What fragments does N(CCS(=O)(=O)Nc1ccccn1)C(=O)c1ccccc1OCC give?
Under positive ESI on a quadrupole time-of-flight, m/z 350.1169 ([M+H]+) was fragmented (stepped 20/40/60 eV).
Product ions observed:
77.0399 4 C6H5+
91.0552 6 C7H7+
93.0346 13 C6H5O+
93.0708 7 C7H9+
95.0616 26 C5H7N2+
103.0551 11 C8H7+
120.0452 19 C7H6NO+
121.0296 87 C7H5O2+
121.0655 61 C8H9O+
131.0500 24 C9H7O+
148.0766 7 C9H10NO+
149.0607 100 C9H9O2+
163.0633 5 C9H9NO2+
164.0712 12 C9H10NO2+
185.0389 5
192.1026 81 C11H14NO2+
256.0642 69 C11H14NO4S+
350.1175 26 C16H20N3O4S+
